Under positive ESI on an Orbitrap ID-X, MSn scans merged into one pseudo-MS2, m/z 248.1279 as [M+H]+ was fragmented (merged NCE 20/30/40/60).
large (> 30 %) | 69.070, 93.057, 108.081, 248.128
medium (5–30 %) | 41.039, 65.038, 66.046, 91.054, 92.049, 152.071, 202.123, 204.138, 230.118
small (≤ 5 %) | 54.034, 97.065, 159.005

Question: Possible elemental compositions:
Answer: C12H19F2NS (0.0 ppm), C14H17NO3 (-0.9 ppm), C7H17N7OS (-3.7 ppm), C9H17F4NO2 (+4.4 ppm); 6 CHNOPSFCl formulas within 5 ppm
Question: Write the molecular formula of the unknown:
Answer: C14H17NO3
Question: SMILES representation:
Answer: Cc1cc(NC(=O)C2CCCC2)ccc1C(=O)O
